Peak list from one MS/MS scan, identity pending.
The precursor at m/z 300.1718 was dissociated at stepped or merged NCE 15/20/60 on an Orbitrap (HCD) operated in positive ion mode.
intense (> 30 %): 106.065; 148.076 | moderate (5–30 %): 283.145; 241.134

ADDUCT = [M+NH4]+
NEUTRAL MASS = 282.1368
PRECURSOR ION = C17H22N3O2+
FRAGMENTS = 283.145 C17H19N2O2+; 148.076 C9H10NO+; 106.065 C7H8N+
FORMULA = C17H18N2O2
CLASS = Benzenoids > Benzene and substituted derivatives > Diphenylmethanes
GROUPS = amide, benzene ring
SMILES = O=C(C)Nc1ccc(Cc2ccc(NC(C)=O)cc2)cc1
